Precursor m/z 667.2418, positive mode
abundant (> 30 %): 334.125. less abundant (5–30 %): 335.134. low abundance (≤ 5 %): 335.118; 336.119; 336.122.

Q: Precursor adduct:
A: [2M+H]+
Q: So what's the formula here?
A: C18H17F2NO3
Q: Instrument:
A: Bruker timsTOF Pro 2
Q: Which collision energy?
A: 20 eV
Q: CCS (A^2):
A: 240.5
